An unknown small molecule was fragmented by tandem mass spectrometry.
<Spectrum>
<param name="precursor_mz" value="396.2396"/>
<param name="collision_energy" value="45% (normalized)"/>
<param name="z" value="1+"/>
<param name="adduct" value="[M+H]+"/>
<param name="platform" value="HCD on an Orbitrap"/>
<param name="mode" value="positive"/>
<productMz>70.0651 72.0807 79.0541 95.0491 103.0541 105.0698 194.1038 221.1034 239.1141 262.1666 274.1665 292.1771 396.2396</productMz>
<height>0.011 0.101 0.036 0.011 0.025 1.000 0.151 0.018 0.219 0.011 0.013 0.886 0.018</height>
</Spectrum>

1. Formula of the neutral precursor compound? C22H29N5O2
2. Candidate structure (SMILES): O=C(c1nnc(N2CCC3(CCOC3)C2)n1CCc1ccccc1)N1CCCC1
